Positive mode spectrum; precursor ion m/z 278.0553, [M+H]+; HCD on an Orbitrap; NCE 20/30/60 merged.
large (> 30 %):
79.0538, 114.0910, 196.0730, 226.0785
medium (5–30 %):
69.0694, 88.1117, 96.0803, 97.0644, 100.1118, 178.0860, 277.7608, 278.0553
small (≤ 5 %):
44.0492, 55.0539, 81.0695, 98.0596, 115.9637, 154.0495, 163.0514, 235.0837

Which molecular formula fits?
C6H17NO7P2
Peak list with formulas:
196.0730 C6H15NO4P+; 114.0910 C6H12NO+; 100.1118 C6H14N+; 88.1117 C5H14N+; 69.0694 C5H9+
Which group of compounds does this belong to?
Bisphosphonates
Which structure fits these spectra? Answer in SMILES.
NCCCCCC(O)(P(=O)(O)O)P(=O)(O)O
Chemical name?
Neridronic acid
